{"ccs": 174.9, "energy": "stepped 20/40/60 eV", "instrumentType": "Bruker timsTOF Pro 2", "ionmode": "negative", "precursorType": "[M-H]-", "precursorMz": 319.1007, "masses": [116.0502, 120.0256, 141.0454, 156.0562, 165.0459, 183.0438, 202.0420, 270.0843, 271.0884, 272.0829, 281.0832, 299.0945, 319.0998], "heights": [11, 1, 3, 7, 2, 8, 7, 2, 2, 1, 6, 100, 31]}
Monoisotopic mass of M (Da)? 320.1073. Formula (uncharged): C18H13FN4O. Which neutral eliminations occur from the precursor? FH (hydrogen fluoride) to 299.0945. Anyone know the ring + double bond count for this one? 14. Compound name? 3-cyano-N-[3-(2-fluorophenyl)-1H-pyrazol-4-yl]-2-methylbenzamide. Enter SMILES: c1ccc(F)c(-c2[nH]ncc2NC(=O)c2cccc(C#N)c2C)c1.
